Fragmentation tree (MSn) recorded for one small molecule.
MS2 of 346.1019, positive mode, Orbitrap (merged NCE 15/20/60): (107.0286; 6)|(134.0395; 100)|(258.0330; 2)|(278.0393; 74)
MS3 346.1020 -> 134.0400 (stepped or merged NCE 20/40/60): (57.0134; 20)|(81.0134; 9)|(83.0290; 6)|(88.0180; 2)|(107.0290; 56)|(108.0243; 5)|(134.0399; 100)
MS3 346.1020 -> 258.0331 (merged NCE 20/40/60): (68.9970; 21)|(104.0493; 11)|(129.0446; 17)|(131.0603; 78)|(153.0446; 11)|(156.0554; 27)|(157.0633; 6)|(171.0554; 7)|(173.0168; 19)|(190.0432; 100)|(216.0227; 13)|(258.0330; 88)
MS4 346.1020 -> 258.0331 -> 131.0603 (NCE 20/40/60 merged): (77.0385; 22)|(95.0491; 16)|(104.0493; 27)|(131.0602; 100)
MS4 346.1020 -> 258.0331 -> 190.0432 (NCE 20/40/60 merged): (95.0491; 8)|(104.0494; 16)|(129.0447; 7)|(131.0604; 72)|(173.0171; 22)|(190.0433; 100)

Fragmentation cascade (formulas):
C17H17FN3O2S+ -(C9H12N2O2S)-> C8H5FN+
C17H17FN3O2S+ -(C5H9F)-> C12H8N3O2S+ -(C4HNO2S)-> C8H7N2+
{"adduct": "[M+H]+", "formula": "C17H16FN3O2S", "smiles": "N#Cc1ccc(F)c(CSc2nc(O)cc(=O)n2C2CCCC2)c1"}
